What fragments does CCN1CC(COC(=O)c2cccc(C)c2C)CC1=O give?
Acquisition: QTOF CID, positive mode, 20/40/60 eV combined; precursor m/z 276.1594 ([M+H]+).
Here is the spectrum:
133.0650 999 C9H9O+
126.0916 44 C7H12NO+
105.0701 339 C8H9+
103.0545 59 C8H7+
79.0544 81 C6H7+
77.0388 90 C6H5+
Ion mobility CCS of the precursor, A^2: 164.6
